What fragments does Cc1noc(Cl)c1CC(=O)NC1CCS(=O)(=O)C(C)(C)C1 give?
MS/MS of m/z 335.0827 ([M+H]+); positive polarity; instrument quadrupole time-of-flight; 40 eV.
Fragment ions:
65.041, 2 / 88.981, 4 / 93.071, 27 / 95.086, 100 / 96.045, 3 / 111.056, 5 / 112.040, 3 / 130.007, 20 / 161.063, 3 / 175.027, 6 / 178.089, 5 / 222.125, 2
CCS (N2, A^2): 184.6
